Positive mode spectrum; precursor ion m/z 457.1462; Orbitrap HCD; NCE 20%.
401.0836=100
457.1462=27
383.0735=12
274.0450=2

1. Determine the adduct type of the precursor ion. [M+H]+
2. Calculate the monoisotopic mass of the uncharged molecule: 456.1387
3. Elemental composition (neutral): C23H25ClN4O2S
4. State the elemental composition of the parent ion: C23H26ClN4O2S+
5. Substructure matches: ester, benzene ring, thiophene, aryl chloride
6. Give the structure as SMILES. Cc1sc2c(c1C)C(c1ccc(Cl)cc1)=NC(CC(=O)OC(C)(C)C)c1nnc(C)n1-2
7. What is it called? (-)-JQ1
